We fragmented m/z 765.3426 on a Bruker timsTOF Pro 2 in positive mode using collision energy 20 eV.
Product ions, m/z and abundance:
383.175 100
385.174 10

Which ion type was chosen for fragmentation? [2M+H]+. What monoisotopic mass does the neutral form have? 382.1675. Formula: C17H26N4O4S. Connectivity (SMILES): CC1CCC(NC(=O)Cn2cnc3c(c2=O)CCN(S(C)(=O)=O)C3)CC1.
